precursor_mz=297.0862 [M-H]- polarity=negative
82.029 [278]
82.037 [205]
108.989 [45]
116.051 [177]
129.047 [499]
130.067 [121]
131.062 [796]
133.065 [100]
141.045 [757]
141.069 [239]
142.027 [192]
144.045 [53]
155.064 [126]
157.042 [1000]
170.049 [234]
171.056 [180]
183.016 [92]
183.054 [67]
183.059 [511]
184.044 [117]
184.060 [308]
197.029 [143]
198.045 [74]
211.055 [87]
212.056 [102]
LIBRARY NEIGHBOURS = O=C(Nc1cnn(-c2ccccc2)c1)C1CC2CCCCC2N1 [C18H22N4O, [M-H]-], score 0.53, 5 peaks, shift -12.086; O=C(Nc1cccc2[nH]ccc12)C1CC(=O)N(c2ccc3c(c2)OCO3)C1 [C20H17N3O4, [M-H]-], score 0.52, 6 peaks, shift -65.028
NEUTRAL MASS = 298.0929
CANDIDATE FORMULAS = C14H13F3N2O2 (+1.9 ppm), C13H24Cl2OS (+3.3 ppm), C20H11FN2 (+9.6 ppm), C10H20Cl2N4O2 (-9.6 ppm); 44 CHNOPSFCl formulas within 10 ppm
FORMULA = C14H13F3N2O2
PRECURSOR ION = C14H12F3N2O2-
FRAGMENTS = 171.056 C10H7N2O-; 170.049 C10H6N2O-; 141.045 C9H5N2-; 116.051 C8H6N-; 82.029 C4H4NO-
SMILES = Cc1coc(-c2cc(NC(=O)CC(F)(F)F)ccc2C)n1
NAME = 3,3,3-trifluoro-N-[4-methyl-3-(4-methyl-1,3-oxazol-2-yl)phenyl]propanamide
INSTRUMENT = Bruker timsTOF Pro 2
COLLISION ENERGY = 60 eV
CCS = 169.6
